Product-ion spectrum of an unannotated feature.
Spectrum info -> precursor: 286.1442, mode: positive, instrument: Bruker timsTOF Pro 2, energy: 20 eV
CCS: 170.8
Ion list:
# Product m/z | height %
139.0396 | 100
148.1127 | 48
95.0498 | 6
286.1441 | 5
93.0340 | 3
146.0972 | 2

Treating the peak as [M+H]+ leaves a neutral of 286.1442 - 1.0073 = 285.1369 Da.
Within 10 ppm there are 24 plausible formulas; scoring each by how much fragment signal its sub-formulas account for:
C10H19N7OS -0.9 ppm, 100%
C17H19NO3 +1.5 ppm, 100%
C14H20FNO4 -2.5 ppm, 100%
Tied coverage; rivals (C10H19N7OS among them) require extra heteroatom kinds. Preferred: C17H19NO3, +1.5 ppm, RDBE 9.
Peak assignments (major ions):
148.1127 C10H14N+, loss of C7H6O3
139.0396 C7H7O3+, loss of C10H13N
95.0498 C6H7O+, loss of C11H13NO2
Fragment-to-structure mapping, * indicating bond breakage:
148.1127 *N1CCC(c2ccccc2)C1
139.0396 *C(C)c1ccc(C(=O)O)o1
95.0498 *c1ccc(C(*)C)o1
Everything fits 5-[1-(3-phenylpyrrolidin-1-yl)ethyl]furan-2-carboxylic acid, C17H19NO3, SMILES CC(c1ccc(C(=O)O)o1)N1CCC(c2ccccc2)C1.
